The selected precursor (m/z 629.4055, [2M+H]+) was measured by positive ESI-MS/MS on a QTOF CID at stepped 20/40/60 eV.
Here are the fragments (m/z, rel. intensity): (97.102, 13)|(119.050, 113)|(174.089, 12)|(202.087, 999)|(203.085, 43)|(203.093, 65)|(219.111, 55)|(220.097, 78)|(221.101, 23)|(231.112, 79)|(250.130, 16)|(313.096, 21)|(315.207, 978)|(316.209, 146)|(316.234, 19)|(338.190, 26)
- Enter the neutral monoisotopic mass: 314.1994
- Precursor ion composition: C38H53N4O4+
- Assign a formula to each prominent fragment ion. 315.207 C19H27N2O2+; 231.112 C13H15N2O2+; 219.111 C12H15N2O2+; 202.087 C12H12NO2+; 119.050 C8H7O+
- Formula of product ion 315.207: C19H27N2O2+
- Which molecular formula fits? C19H26N2O2
- Note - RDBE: 8
- Functional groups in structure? amide, lactam, benzene ring
- Enter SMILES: c1(CN2CCCC2=O)cccc(C(=O)NCC2(C(C)C)CC2)c1
